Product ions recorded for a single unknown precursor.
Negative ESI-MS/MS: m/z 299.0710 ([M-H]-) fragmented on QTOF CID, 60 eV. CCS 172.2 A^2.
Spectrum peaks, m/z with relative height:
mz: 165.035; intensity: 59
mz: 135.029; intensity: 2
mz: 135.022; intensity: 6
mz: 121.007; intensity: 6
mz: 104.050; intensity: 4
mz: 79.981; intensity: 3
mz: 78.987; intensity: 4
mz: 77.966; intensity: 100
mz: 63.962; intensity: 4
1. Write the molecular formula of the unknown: C12H16N2O5S
2. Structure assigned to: 4-{[(morpholine-4-sulfonyl)amino]methyl}benzoic acid
3. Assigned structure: C1CN(S(=O)(=O)NCc2ccc(C(=O)O)cc2)CCO1
